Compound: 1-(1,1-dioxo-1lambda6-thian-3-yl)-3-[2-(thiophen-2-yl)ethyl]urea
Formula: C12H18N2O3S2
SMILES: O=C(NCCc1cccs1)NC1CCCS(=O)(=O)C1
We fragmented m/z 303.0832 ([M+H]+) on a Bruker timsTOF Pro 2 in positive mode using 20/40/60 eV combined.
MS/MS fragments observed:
0-5%: 85.011 [C4H5S+]
5-30%: 111.027 [C6H7S+],133.032 [C5H9O2S+],154.033 [C7H8NOS+]
30-100%: 150.059 [C5H12NO2S+]
